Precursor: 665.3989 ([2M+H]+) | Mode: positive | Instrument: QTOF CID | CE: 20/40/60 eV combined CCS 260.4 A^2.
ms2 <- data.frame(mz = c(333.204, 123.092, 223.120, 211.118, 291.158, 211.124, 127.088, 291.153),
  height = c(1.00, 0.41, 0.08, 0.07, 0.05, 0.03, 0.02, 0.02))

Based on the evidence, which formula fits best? C16H24N6O2
Structure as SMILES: CC(=O)NC1(c2nc(C)no2)CCN(Cc2cncn2C(C)C)C1
